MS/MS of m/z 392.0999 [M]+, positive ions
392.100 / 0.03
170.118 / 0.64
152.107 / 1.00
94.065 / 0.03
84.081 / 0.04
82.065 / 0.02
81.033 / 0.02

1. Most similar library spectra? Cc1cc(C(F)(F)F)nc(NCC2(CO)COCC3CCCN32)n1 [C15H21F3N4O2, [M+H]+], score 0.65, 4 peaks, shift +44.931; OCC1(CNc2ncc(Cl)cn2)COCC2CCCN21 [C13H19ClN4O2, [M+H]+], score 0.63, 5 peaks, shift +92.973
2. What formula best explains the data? C19H22NO4S2+
3. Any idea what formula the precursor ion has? C19H22NO4S2+
4. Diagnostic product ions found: 84.081 = tetrahydropyridinium (piperidine type)
5. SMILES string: C[N+]1(C)C2CC(OC(=O)C(O)(c3cccs3)c3cccs3)CC1C1OC12
6. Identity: Tiotropium
7. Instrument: Orbitrap ID-X
8. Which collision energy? 45% (normalized)
